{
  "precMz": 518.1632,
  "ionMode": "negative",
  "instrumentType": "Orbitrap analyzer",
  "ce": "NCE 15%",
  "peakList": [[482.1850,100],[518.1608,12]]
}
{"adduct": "[M+Cl]-", "candidate_formulas": "C24H29N5O4S (-0.5 ppm), C23H37Cl2F2NOS (-0.6 ppm), C16H34Cl2F3N7S (+2.6 ppm), C17H26F5N9S (-2.9 ppm); 128 CHNOPSFCl formulas within 5 ppm", "formula": "C24H29N5O4S", "precursor_ion": "C24H29ClN5O4S-", "class": "Benzene and substituted derivatives / Benzoic acids and derivatives", "name": "ETHYL 4-[2-({6-[4-(CYCLOPROPYLCARBAMOYL)PIPERIDIN-1-YL]PYRIMIDIN-4-YL}SULFANYL)ACETAMIDO]BENZOATE", "smiles": "CCOC(=O)c1ccc(NC(=O)CSc2cc(N3CCC(C(=O)NC4CC4)CC3)ncn2)cc1"}
